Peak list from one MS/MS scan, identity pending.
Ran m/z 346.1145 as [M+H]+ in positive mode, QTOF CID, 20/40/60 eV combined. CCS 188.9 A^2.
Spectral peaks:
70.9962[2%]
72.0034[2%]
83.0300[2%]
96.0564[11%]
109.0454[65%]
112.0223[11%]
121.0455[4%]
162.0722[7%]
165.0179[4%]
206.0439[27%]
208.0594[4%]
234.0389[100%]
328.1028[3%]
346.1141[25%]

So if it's [M+H]+, the molecule itself is 346.1145 - 1.0073 = 345.1072 Da.
With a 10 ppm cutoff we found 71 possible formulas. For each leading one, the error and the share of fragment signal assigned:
C13H17F2N5O2S +0.4 ppm, 100%
C10H18F3N5O3S -3.0 ppm, 100%
C16H16FN5OS +3.7 ppm, 100%
Candidates C16H16FN5OS and C13H17F2N5O2S share identical fragment coverage; final call C16H16FN5OS (+3.7 ppm, RDBE 11).
Candidate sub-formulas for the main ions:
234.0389 C12H9FNOS+, loss of C4H8N4
208.0594 C11H11FNS+, loss of C5H6N4O
206.0439 C11H9FNS+, loss of C5H8N4O
109.0454 C7H6F+, loss of C9H11N5OS; fluorobenzyl
Matched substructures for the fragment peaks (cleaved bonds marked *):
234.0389 *C(=O)c1sc(Cc2ccc(F)cc2)nc1C
208.0594 *c1sc(Cc2ccc(F)cc2)nc1C
206.0439 *c1sc(Cc2ccc(F)cc2)nc1C
109.0454 *Cc1ccc(F)cc1
Our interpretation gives 2-[(4-fluorophenyl)methyl]-4-methyl-N-[(1-methyl-1H-1,2,4-triazol-3-yl)methyl]-1,3-thiazole-5-carboxamide (C16H16FN5OS): Cc1nc(Cc2ccc(F)cc2)sc1C(=O)NCc1ncn(C)n1
